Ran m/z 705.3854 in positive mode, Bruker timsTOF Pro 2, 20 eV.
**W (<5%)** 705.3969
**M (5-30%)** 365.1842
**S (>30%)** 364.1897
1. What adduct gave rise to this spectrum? [2M+Na]+
2. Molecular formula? C21H27NO3
3. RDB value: 9
